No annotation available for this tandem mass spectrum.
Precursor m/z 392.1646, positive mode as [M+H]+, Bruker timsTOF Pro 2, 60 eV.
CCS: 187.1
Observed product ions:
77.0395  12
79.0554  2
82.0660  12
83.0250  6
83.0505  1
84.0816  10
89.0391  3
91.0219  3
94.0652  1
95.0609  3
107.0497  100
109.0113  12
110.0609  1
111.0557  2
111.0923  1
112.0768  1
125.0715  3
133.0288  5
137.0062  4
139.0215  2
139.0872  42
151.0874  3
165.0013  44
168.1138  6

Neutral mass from [M+H]+: 392.1646 - 1.0073 = 391.1573 Da.
105 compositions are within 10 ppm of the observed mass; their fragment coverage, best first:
C12H25N9O2S2 +0.2 ppm, 100%
C16H26FN3O5S -1.0 ppm, 100%
C17H19F2N7O2 +1.3 ppm, 100%
C14H20F3N7O3 -1.7 ppm, 100%
C19H25N3O4S +1.9 ppm, 100%
Same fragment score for C19H25N3O4S and C12H25N9O2S2; reported formula C19H25N3O4S (error +1.9 ppm, RDBE 9).
Fragment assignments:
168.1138 C8H14N3O+, loss of C11H12O3S
165.0013 C8H5O2S+, loss of C11H21N3O2
139.0872 C7H11N2O+, loss of C12H15NO3S
109.0113 C6H5S+, loss of C13H21N3O4
107.0497 C7H7O+, loss of C12H19N3O3S
84.0816 C5H10N+, loss of C14H16N2O4S; tetrahydropyridinium (piperidine type)
83.0250 C3H3N2O+, loss of C16H23NO3S
82.0660 C5H8N+, loss of C14H18N2O4S
77.0395 C6H5+, loss of C13H21N3O4S; phenyl
This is 1-[3-(3-methyl-1,2,4-oxadiazol-5-yl)piperidin-1-yl]-2-[4-(propane-2-sulfonyl)phenyl]ethan-1-one (C19H25N3O4S): Cc1noc(C2CCCN(C(=O)Cc3ccc(S(=O)(=O)C(C)C)cc3)C2)n1
FYI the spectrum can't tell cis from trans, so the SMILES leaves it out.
